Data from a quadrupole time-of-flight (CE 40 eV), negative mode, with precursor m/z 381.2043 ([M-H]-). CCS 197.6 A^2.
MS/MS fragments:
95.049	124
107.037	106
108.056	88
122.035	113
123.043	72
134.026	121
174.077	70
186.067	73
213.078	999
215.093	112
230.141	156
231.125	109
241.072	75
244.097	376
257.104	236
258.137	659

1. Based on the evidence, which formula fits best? C20H26N6O2
2. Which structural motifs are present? amide, methoxy, aniline nitrogen, benzene ring, pyrazole
3. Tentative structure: C(C(C)C)n1nccc1CNc1[nH]nc(C)c1C(=O)Nc1ccccc1OC
4. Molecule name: N-(2-methoxyphenyl)-3-methyl-5-({[1-(2-methylpropyl)-1H-pyrazol-5-yl]methyl}amino)-1H-pyrazole-4-carboxamide
